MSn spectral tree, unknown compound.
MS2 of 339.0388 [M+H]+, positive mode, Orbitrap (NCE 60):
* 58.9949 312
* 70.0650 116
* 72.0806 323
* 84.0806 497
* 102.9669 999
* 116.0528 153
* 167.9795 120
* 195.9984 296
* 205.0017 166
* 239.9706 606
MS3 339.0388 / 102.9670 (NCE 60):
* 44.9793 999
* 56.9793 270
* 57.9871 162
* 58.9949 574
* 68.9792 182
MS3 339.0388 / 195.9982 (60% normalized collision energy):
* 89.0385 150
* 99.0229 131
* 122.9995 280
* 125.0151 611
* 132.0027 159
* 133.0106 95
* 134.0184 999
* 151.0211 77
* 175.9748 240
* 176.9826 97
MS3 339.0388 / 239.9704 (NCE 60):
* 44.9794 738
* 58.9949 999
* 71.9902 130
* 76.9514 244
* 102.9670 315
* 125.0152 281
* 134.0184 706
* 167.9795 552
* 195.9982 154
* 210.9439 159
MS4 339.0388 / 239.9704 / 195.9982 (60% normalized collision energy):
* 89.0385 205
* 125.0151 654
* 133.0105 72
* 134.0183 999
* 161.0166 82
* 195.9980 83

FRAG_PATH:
C15H16ClN2OS2+, minus C6H9NOS gives C9H7ClNS+
C15H16ClN2OS2+, minus C5H9NO gives C10H7ClNS2+, minus CS gives C9H7ClNS+
{"formula": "C15H15ClN2OS2", "name": "2-[4-(4-Chloro-phenyl)-thiazol-2-ylsulfanyl]-1-(pyrrolidin-1-yl)-ethanone", "smiles": "O=C(CSc1nc(-c2ccc(Cl)cc2)cs1)N1CCCC1"}
